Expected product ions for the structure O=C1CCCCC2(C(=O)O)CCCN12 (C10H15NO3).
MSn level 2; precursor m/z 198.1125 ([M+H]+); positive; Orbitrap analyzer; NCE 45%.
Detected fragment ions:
[67.0541,32],
[79.0541,6],
[81.0697,8],
[96.0807,9],
[107.0854,6],
[109.1011,18],
[110.0963,10],
[124.1120,35],
[134.0963,17],
[152.1068,100],
[170.1176,6],
[198.1124,9]
